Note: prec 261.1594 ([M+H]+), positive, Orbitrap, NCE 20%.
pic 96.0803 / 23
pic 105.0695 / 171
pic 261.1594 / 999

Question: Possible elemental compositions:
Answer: C15H20N2O2 (-1.4 ppm), C10H21ClN6 (+1.9 ppm), C8H20N8S (-4.0 ppm), C8H17FN8O (+4.6 ppm); 5 CHNOPSFCl formulas within 5 ppm
Question: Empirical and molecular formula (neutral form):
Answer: C15H20N2O2
Question: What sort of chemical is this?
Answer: Organoheterocyclic compounds / Azaspirodecane derivatives
Question: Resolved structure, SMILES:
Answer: O=C1NCC2(CCN(CCc3ccccc3)CC2)O1
Question: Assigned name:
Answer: fenspiride
